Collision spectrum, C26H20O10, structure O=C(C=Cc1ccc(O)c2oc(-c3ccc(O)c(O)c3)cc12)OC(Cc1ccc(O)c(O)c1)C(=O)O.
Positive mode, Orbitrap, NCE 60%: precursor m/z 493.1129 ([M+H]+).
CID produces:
| m/z | rel. int. | ion |
|---|---|---|
| 221.0602 | 100 | C15H9O2+ |
| 111.0439 | 73 | C6H7O2+ |
| 225.0551 | 58 | C14H9O3+ |
| 139.0388 | 57 |  |
| 119.0853 | 48 |  |
| 135.0440 | 47 | C8H7O2+ |
